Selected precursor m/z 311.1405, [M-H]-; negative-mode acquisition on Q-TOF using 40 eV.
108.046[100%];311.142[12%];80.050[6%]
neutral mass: 312.1474
formula: C18H20N2O3
rdbe: 10
smiles: Cc1cc(C(=O)NCC2CCOC2c2ccccc2)cc(O)n1
name: 2-hydroxy-6-methyl-N-{[(2R,3S)-2-phenyloxolan-3-yl]methyl}pyridine-4-carboxamide
